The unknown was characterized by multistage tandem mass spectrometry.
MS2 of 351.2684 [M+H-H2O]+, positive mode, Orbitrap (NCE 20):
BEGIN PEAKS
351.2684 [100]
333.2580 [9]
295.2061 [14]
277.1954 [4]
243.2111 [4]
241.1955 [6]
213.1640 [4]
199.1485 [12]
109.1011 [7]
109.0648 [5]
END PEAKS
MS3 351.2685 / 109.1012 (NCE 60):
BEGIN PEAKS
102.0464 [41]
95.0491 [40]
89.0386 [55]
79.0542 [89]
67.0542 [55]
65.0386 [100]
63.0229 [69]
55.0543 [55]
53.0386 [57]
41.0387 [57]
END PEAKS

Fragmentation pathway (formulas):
C25H35O+, minus C17H22O gives C8H13+
FORMULA: C25H36O2
CLASS: Prenol lipids / Sesterterpenoids
SMILES: CC12CCC(C(C)C=CC=C(C)C)C1CC=C(CO)C1C(=O)C=C(C)C1C2
NAME: (6a)-21,21-O-dihydroophiobolin G
REPORTED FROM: Aspergillus ustus, Aspergillus insuetus
